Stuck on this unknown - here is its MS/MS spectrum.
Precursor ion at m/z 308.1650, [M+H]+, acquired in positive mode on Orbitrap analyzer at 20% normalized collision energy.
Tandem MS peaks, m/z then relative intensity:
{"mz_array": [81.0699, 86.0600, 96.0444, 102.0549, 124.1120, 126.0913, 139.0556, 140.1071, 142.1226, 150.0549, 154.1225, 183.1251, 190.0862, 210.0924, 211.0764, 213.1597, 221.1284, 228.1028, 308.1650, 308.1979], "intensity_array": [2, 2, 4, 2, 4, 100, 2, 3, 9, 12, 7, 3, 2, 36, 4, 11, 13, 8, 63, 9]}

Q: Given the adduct [M+H]+, what is the neutral mass? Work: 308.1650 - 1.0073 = 307.1577 Da.
With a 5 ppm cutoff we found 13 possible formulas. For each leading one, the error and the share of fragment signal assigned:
C12H23ClFN5O +0.7 ppm, 84%
C11H23FN5O2P +1.2 ppm, 72%
C17H22FNO3 -2.1 ppm, 89%
C10H19F2N7O2 +2.9 ppm, 84%
C12H25N3O4S +3.7 ppm, 82%
Fragments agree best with C17H22FNO3, which has 7 rings plus double bonds and a -2.1 ppm error.
Fragment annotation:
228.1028 C11H15FNO3+, loss of C6H8
211.0764 C11H12FO3+, loss of C6H11N
210.0924 C11H13FNO2+, loss of C6H10O
154.1225 C9H16NO+, loss of C8H7FO2
150.0549 C8H8NO2+, loss of C9H15FO
142.1226 C8H16NO+, loss of C9H7FO2
126.0913 C7H12NO+, loss of C10H11FO2
124.1120 C8H14N+, loss of C9H9FO3
96.0444 C5H6NO+, loss of C12H17FO2
Fragments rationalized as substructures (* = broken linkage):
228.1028 *OCCN(*)C(=O)COc1cc(C)ccc1F
210.0924 *CCN(*)C(=O)COc1cc(C)ccc1F
142.1226 *N1CCOC2CCCCC21
Record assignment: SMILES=Cc1ccc(F)c(OCC(=O)N2CCOC3CCCCC32)c1; formula=C17H22FNO3
